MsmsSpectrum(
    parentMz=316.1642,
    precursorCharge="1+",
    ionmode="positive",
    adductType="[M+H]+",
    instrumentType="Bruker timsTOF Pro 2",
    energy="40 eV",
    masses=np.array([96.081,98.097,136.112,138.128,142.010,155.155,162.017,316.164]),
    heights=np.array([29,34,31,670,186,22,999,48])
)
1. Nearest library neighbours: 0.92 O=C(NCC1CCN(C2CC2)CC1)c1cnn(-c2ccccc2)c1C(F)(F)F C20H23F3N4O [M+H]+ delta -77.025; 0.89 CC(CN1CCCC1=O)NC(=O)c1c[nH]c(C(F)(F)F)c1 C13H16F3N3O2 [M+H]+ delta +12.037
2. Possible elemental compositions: C15H20F3N3O (+3.4 ppm), C9H22FN5O6 (+4.8 ppm), C10H23F2N5O2S (+9.1 ppm); 32 CHNOPSFCl formulas within 10 ppm
3. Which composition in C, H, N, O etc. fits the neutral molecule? C15H20F3N3O
4. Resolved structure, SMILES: O=C(NCC1CCN(C2CC2)CC1)c1c[nH]c(C(F)(F)F)c1
